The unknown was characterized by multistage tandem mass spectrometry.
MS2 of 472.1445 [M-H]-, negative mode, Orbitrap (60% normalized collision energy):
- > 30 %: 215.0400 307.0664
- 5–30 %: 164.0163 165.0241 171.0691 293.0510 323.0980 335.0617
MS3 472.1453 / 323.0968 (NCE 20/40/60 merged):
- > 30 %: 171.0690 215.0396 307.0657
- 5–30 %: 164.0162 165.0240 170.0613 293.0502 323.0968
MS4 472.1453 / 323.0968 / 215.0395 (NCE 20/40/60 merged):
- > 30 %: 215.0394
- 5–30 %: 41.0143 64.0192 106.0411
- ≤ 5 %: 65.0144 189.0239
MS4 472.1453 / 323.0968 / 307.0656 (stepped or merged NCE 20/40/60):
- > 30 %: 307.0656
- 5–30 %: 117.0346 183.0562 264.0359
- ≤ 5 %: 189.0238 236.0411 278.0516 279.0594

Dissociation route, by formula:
C25H22N5O3S-, minus C8H7NO2 gives C17H15N4OS-, minus C7H8O gives C10H7N4S-
C25H22N5O3S-, minus C8H7NO2 gives C17H15N4OS-, minus CH4 gives C16H11N4OS-
formula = C25H23N5O3S
smiles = COc1ccc(NC(=O)C2=C(C)Nc3nc(-c4cccs4)nn3C2c2ccccc2OC)cc1
